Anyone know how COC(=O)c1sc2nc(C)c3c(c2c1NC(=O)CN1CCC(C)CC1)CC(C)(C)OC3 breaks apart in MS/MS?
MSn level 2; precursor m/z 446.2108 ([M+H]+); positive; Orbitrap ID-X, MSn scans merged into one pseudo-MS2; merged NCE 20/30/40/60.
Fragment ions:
BEGIN PEAKS
m/z:41.0386, relInt:0.11
m/z:42.0339, relInt:0.09
m/z:44.0495, relInt:0.11
m/z:55.0542, relInt:0.07
m/z:69.0698, relInt:0.16
m/z:70.0650, relInt:0.21
m/z:112.1120, relInt:1.00
END PEAKS
